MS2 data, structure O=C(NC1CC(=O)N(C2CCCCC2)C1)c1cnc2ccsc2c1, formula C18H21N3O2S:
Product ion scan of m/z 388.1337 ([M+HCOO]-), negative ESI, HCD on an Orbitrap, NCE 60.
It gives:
177.996=0.05, 177.012=0.04 [C8H5N2OS-], 159.002=0.06 [C8H3N2S-], 134.006=1.00 [C7H4NS-], 44.998=0.14, 41.998=0.32 [CNO-]
